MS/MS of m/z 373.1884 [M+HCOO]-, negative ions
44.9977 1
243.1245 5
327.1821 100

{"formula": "C18H24N4O2", "fragments": "327.1821 C18H23N4O2-, 243.1245 C13H15N4O-", "smiles": "CCC(C)C(=O)N1CCCC(C(=O)NCc2ccnc(C#N)c2)C1", "instrument": "Orbitrap ID-X", "collision_energy": "NCE 20"}
